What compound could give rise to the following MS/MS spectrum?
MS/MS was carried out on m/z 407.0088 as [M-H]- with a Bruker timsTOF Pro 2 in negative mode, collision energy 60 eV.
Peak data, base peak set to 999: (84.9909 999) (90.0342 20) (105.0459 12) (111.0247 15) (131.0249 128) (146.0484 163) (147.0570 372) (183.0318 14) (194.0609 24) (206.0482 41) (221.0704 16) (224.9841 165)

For [M-H]- the neutral molecule weighs 407.0088 + 1.0073 = 408.0161.
Formula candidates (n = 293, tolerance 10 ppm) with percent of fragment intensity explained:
C15H12ClF3N2O4S +0.6 ppm, 100%
C14H12F3N2O5PS +1.0 ppm, 100%
C14H10ClF4N4O2P -1.3 ppm, 100%
C11H17Cl2F2N4O2PS +1.4 ppm, 100%
C12H14F5N2O2PS2 +1.5 ppm, 100%
Candidates C15H12ClF3N2O4S and C14H12F3N2O5PS share identical fragment coverage; final call C15H12ClF3N2O4S (+0.6 ppm, RDBE 9).
Top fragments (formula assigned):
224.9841 C7H4F3O3S-, loss of C8H7ClN2O
146.0484 C8H6N2O-, loss of C7H5ClF3O3S
131.0249 C7H3N2O-, loss of C8H8ClF3O3S
84.9909 CF3O-, loss of C14H11ClN2O3S
Fragmentation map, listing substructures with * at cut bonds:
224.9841 *S(=O)(=O)c1cccc(OC(F)(F)F)c1
146.0484 *Nc1ccc(NC(C)=O)c(*)c1
84.9909 *OC(F)(F)F
The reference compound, CC(=O)Nc1ccc(NS(=O)(=O)c2cccc(OC(F)(F)F)c2)cc1Cl, has the formula C15H12ClF3N2O4S.
